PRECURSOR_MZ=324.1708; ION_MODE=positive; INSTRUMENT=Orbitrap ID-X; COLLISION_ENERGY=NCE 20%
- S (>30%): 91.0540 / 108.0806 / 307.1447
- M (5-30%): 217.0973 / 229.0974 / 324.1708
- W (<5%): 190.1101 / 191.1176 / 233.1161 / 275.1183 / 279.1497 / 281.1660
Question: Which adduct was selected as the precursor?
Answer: [M+H]+
Question: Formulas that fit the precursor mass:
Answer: C19H21N3O2 (+0.5 ppm), C12H21N9S (-1.7 ppm), C13H27Cl2N5 (-2.6 ppm), C14H22ClN7 (+3.1 ppm), C17H26NO3P (-4.7 ppm); 14 CHNOPSFCl formulas within 5 ppm
Question: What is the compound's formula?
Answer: C19H21N3O2
Question: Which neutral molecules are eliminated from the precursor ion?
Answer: H3N (ammonia) to 307.1447
Question: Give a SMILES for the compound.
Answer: COCCn1ccc2c(NC(=O)NCc3ccccc3)cccc21
